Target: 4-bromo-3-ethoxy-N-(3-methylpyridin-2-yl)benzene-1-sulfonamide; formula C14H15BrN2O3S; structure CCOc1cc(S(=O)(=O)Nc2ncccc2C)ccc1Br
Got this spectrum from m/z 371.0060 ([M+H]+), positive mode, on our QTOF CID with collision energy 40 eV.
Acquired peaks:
strong (>30%): 108.0685 [C6H8N2+]
medium (5-30%): 80.0497 [C5H6N+] 91.0544 [C7H7+] 92.0620 [C7H8+] 107.0604 [C6H7N2+] 120.0572 [C8H8O+] 186.9390 197.0709 198.9759 [C8H8BrO+] 226.1108
CCS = 177.2
